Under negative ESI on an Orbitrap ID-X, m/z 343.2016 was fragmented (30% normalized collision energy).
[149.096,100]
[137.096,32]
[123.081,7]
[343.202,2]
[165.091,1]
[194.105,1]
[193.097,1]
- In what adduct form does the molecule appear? [M-H]-
- Calculate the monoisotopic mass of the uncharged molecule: 344.2100
- Formulas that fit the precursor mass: C15H28F4N2O2 (+0.5 ppm), C20H28N2O3 (-3.2 ppm), C11H30FN6O3P (-3.6 ppm), C12H30ClFN6O2 (-4.1 ppm); 14 CHNOPSFCl formulas within 5 ppm
- Formula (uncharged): C20H28N2O3
- What's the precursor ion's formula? C20H27N2O3-
- Best-matching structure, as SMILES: CC(C)c1ccc(C)cc1OCC(=O)NN=C1CC(=O)CC(C)(C)C1
